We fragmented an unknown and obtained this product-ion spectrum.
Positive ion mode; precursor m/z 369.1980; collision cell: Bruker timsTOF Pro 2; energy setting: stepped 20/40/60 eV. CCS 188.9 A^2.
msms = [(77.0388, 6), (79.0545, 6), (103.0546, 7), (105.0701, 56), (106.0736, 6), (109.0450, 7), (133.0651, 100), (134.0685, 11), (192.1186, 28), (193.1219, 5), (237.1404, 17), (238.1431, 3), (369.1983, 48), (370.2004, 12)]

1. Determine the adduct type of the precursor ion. [M+H]+
2. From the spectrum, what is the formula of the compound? C22H25FN2O2
3. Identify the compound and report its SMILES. O=C(CN1CCCC1Cc1ccc(F)cc1)NC1CCOc2ccccc21
